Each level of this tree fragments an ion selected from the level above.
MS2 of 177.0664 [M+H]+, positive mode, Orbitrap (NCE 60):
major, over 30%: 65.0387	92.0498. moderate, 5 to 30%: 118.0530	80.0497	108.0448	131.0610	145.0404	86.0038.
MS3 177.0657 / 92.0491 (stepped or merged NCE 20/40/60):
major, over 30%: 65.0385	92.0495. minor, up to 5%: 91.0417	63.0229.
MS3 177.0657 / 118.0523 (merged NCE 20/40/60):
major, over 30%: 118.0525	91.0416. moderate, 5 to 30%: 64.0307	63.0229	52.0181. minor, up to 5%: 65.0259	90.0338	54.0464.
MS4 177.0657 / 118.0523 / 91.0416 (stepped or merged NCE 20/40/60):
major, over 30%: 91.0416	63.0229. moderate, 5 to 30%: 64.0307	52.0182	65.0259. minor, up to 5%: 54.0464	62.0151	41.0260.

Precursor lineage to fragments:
C9H9N2O2+, minus C2H3O2 gives C7H6N2+, minus CHN gives C6H5N+
What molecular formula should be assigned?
C9H8N2O2
SMILES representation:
Cc1[nH]nc2ccc(C(=O)O)cc12
